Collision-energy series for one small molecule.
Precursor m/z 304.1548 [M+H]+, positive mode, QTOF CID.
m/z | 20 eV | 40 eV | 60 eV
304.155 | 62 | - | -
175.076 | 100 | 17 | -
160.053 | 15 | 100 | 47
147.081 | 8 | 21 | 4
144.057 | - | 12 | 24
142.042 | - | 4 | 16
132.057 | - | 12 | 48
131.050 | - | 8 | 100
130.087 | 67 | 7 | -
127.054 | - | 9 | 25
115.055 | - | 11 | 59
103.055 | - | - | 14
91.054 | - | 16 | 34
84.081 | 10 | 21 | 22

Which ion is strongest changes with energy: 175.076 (C11H11O2+) at the low end, 131.050 (C9H7O+) at the high end.
Fragments	175.076 C11H11O2+, 160.053 C10H8O2+, 147.081 C10H11O+, 144.057 C10H8O+, 142.042 C10H6O+, 132.057 C9H8O+, 131.050 C9H7O+, 130.087 C6H12NO2+
Formula	C17H21NO4
Smiles	COc1cccc(C2CC2C(=O)N2CCC(C)(C(=O)O)C2)c1
